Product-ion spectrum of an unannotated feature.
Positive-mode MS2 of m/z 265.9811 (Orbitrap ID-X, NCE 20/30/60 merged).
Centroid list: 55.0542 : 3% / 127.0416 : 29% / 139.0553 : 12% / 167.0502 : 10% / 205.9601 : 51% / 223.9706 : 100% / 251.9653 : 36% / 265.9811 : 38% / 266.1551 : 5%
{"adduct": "[M+H]+", "formula": "C11H8BrNO2", "smiles": "COC(=O)c1ccc2c(Br)cccc2n1"}
